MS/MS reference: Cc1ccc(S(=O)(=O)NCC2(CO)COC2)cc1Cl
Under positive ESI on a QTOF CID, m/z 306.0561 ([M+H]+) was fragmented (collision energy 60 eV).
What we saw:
77.0397:124[C6H5+] 89.0392:999[C7H5+] 99.0005:280 104.0609:98 125.0157:691[C7H6Cl+] 139.0324:78
Ion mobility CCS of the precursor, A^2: 177.3
